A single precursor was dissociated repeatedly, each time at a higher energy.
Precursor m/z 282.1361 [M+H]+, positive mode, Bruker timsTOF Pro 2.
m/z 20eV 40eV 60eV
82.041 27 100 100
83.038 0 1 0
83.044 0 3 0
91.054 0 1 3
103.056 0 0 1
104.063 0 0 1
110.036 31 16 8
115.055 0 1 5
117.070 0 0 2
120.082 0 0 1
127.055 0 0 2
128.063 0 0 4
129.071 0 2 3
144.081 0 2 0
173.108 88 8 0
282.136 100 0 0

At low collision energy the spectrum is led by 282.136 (C15H16N5O+); at high energy, 82.041 (C3H4N3+) takes over.
Peak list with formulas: 173.108 C11H13N2+, 110.036 C4H4N3O+, 82.041 C3H4N3+. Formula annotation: C15H15N5O. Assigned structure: N#CC1CN(C(=O)Cc2nc[nH]n2)CC1c1ccccc1.
